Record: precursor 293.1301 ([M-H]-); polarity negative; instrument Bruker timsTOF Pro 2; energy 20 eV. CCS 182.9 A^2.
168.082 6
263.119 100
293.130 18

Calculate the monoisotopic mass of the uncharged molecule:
294.1368
MolecularFormula:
C18H18N2O2
Identify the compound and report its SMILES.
c1ccc(C)cc1-c1cncc(C(=O)NC2C3COCC32)c1
